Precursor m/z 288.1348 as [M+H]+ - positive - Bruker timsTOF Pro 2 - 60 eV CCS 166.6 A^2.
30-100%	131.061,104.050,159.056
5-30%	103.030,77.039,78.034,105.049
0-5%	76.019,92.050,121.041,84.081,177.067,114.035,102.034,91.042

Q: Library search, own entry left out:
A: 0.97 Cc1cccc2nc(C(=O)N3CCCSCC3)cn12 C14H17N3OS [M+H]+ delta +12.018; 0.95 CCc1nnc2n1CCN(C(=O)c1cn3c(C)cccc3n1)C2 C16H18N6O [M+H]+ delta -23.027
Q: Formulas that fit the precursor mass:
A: C15H17N3O3 (+1.9 ppm), C13H22NO4P (-3.9 ppm), C9H19F2N3O5 (-6.1 ppm); 28 CHNOPSFCl formulas within 10 ppm
Q: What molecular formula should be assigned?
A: C15H17N3O3
Q: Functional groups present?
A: carboxylic acid, amide, pyridine, piperidine, imidazole
Q: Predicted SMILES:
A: Cc1cccc2nc(C(=O)N3CCCCC3C(=O)O)cn12
